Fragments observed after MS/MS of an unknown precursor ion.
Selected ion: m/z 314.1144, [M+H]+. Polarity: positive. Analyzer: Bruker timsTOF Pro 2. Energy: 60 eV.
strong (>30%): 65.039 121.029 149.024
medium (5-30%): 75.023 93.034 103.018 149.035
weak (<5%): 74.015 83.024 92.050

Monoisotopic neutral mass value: 313.1063. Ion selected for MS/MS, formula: C16H16N3O4+. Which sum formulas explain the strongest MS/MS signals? 149.024 C8H5O3+; 121.029 C7H5O2+; 103.018 C7H3O+; 93.034 C6H5O+; 65.039 C5H5+. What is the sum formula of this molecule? C16H15N3O4. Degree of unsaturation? 11. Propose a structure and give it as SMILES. Cc1noc(C23CC(CN2C(=O)c2ccc(C(=O)O)cc2)C3)n1.
